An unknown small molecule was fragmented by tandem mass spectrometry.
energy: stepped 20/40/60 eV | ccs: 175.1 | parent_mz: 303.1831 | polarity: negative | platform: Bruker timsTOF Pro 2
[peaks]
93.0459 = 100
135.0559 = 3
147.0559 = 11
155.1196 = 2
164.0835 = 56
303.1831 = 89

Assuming [M-H]-, subtracting the adduct gives 303.1831 + 1.0073 = 304.1904 Da for the neutral.
10 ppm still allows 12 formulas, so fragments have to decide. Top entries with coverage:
C9H24N10S -0.8 ppm, 93%
C16H24N4O2 +1.5 ppm, 100%
C14H29N2O3P -4.0 ppm, 92%
C11H25ClN8 +4.3 ppm, 92%
C9H21FN10O +6.6 ppm, 100%
Result: C16H24N4O2 (+1.5 ppm, RDBE 7). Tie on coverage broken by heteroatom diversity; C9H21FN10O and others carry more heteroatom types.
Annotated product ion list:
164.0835 C8H10N3O-, loss of C8H13NO
147.0559 C8H7N2O-, loss of C8H16N2O
93.0459 C5H5N2-, loss of C11H18N2O2
Substructures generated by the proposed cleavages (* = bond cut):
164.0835 *NCCC(=O)Nc1cccnc1
147.0559 *CCC(=O)Nc1cccnc1
93.0459 *Nc1cccnc1
With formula C16H24N4O2, the structure that explains the spectrum is C1CNCCC1CCC(=O)NCCC(=O)Nc1cccnc1.
